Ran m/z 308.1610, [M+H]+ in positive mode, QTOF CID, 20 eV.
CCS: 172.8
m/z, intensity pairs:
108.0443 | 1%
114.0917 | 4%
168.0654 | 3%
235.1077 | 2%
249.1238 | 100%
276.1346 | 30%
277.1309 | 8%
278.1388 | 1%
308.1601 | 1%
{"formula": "C15H21N3O4", "name": "1-(3-cyclopropyl-1,2-oxazole-5-carbonyl)-2-(methoxymethyl)-N-methylpyrrolidine-2-carboxamide", "smiles": "CNC(=O)C1(COC)CCCN1C(=O)c1cc(C2CC2)no1"}
